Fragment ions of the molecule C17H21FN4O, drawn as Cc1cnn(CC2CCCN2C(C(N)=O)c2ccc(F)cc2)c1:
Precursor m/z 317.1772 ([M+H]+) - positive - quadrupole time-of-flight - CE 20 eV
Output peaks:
> 84.0809; 9
> 112.0762; 4
> 124.0569; 6
> 152.0512; 7
> 166.1346; 6
> 190.1033; 10
> 235.1245; 100
> 272.1560; 31
> 317.1778; 57
Ion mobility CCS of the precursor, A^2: 171.8
